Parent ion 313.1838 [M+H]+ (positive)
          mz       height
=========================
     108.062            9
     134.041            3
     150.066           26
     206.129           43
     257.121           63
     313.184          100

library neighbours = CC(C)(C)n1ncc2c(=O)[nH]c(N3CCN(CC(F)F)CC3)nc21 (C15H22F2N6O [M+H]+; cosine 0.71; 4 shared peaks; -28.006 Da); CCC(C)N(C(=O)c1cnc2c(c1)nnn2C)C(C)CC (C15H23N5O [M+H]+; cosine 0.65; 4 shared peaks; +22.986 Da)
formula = C15H22F2N4O
fragments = 257.121 C11H15F2N4O+, 206.129 C11H16N3O+, 150.066 C7H8N3O+, 108.062 C4H8F2N+
smiles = CCC(C)n1ncc(NC(=O)N2CCC(F)(F)C2)c1C1CC1
instrument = Orbitrap ID-X
collision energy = 20% (normalized)
